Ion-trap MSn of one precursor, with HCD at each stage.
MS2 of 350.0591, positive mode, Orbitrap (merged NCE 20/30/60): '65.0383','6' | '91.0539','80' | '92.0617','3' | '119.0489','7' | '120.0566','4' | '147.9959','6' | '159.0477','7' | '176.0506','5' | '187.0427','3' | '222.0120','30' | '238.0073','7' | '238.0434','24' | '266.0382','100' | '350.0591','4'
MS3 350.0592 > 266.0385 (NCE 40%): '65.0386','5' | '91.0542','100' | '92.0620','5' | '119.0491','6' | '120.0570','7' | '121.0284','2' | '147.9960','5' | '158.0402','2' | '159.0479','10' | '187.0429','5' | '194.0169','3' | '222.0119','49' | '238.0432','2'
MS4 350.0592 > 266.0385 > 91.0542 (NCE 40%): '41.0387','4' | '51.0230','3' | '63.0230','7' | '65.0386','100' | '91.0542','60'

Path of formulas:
C17H14ClFNO4+ -(C4H4O2)-> C13H10ClFNO2+ -(C6H3ClFNO2)-> C7H7+
1. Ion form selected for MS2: [M+H]+
2. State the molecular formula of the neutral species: C17H13ClFNO4
3. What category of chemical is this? Benzenoids > Benzene and substituted derivatives > 2-phenoxypropionic acid esters
4. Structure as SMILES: C(=O)(OCC#C)C(C)Oc1ccc(Oc2ncc(Cl)cc2F)cc1
5. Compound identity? Clodinafop-Propargyl
